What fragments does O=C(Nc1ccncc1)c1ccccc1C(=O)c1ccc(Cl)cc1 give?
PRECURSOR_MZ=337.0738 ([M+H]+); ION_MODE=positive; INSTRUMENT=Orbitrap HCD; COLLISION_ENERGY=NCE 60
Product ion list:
strong (>30%): 243.021 [C14H8ClO2+]
medium (5-30%): 151.054 [C12H7+] 152.062 [C12H8+]
weak (<5%): 197.060 207.044 [C14H7O2+]
